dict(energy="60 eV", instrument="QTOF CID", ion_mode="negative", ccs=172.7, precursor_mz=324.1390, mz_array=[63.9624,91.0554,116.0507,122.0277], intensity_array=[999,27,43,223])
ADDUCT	[M-H]-
CANDIDATE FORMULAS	C15H23N3O3S (+0.8 ppm), C16H24NO4P (+6.1 ppm), C12H27N3O3S2 (-9.6 ppm); 36 CHNOPSFCl formulas within 10 ppm
FORMULA	C15H23N3O3S
FRAGMENTS	122.0277 C3H8NO2S-; 116.0507 C8H6N-; 63.9624 O2S-
RDBE	6
SMILES	CC(C)NS(=O)(=O)N1CCCNC(=O)C1Cc1ccccc1
NAME	2-benzyl-3-oxo-N-(propan-2-yl)-1,4-diazepane-1-sulfonamide
